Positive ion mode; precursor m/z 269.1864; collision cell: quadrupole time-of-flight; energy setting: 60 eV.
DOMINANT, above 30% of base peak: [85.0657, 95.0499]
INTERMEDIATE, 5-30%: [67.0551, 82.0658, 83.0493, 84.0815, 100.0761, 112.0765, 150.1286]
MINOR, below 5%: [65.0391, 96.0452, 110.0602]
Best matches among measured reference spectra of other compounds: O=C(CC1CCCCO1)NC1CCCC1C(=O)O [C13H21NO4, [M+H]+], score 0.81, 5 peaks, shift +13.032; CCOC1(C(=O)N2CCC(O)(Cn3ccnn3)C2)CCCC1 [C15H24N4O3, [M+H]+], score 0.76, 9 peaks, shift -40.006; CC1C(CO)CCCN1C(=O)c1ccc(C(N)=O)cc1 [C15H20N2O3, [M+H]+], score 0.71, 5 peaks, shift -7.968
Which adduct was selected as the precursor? [M+H]+
Based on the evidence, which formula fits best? C14H24N2O3
2D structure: CCOC1(C(=O)N2CC(C)C(C(N)=O)C2)CCCC1
